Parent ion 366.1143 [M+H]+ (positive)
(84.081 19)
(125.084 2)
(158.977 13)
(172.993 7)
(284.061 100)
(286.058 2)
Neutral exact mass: 365.1062
Candidate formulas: C18H21Cl2N3O (+2.3 ppm), C16H17ClFN5O2 (+4.2 ppm), C10H24NO11P (-4.6 ppm); 108 CHNOPSFCl formulas within 10 ppm
Formula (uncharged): C18H21Cl2N3O
Which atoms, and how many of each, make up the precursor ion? C18H22Cl2N3O+
Structure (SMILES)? c1cn(CC2CCCN2C(=O)CCc2ccc(Cl)cc2Cl)c(C)n1
Instrument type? Bruker timsTOF Pro 2
Which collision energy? 40 eV
Collision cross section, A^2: 174.8
